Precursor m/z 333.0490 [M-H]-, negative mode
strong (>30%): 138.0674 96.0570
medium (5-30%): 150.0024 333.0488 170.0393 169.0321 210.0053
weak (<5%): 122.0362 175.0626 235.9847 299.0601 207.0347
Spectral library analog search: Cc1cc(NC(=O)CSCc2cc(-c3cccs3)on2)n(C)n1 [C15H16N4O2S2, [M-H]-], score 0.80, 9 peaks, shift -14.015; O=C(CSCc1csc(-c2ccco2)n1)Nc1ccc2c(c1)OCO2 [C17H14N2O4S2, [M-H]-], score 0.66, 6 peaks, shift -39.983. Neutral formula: C14H14N4O2S2. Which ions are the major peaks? 210.0053 C9H8NOS2-, 170.0393 C6H8N3OS-, 150.0024 C7H4NOS-, 138.0674 C6H8N3O-, 96.0570 C4H6N3-. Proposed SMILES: Cc1cc(NC(=O)CSCc2cc(-c3cccs3)on2)[nH]n1. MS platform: Bruker timsTOF Pro 2. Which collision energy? 20 eV. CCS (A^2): 173.2.
